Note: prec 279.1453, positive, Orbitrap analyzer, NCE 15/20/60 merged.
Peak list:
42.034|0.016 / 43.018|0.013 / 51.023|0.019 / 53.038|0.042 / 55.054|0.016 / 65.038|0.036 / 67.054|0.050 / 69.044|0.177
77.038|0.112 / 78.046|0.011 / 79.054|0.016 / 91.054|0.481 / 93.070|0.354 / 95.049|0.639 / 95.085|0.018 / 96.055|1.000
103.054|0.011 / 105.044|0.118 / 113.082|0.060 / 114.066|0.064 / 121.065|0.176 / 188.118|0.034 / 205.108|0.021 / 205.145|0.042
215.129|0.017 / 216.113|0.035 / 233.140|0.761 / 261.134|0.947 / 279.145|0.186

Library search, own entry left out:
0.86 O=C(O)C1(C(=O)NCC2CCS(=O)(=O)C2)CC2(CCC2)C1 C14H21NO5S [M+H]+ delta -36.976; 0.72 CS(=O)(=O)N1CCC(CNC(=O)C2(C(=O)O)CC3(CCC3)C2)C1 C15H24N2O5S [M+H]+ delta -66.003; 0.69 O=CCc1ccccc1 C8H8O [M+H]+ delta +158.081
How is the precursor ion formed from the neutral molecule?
[M+H]+
Exact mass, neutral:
278.1379
Which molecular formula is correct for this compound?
C13H18N4O3
Which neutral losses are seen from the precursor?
H2O (water) to 261.134, CH2O2 (formic acid (or H2O + CO)) to 233.140
Predicted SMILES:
Cn1ncc(CNC(=O)C2(C(=O)O)CC3(CCC3)C2)n1
